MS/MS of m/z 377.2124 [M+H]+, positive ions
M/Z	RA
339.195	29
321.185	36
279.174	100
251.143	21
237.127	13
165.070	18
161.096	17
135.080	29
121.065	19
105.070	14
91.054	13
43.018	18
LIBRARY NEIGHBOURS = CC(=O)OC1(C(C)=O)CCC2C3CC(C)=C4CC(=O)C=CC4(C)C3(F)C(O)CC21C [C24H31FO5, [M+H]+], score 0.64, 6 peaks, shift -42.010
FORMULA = C22H29FO4
PRECURSOR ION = C22H30FO4+
NAME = fluorometholone
SMILES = CC(=O)C1(O)CCC2C3CC(C)C4=CC(=O)C=CC4(C)C3(F)C(O)CC21C
INSTRUMENT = Orbitrap ID-X, MSn scans merged into one pseudo-MS2
COLLISION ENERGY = stepped or merged NCE 15/20/40/60
